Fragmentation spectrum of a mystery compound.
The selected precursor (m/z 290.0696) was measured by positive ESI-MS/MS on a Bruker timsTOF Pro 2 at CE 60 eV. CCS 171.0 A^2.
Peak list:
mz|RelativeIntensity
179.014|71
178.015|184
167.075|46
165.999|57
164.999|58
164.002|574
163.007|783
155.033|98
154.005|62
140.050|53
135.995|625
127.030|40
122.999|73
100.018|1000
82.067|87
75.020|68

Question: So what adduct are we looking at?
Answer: [M+H]+
Question: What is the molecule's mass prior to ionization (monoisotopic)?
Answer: 289.0618
Question: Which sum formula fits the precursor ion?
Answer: C14H13ClN3O2+
Question: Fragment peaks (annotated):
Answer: 163.007 C8H4ClN2+, 135.995 C7H3ClN+, 100.018 C7H2N+
Question: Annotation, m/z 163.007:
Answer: C8H4ClN2+
Question: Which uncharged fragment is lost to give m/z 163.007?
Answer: C6H9NO2
Question: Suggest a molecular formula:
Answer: C14H12ClN3O2
Question: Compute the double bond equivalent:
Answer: 10
Question: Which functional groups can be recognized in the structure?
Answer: nitrile; benzene ring; aryl chloride
Question: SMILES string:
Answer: N#Cc1ccc(-c2nnc(C3CCCOC3)o2)cc1Cl
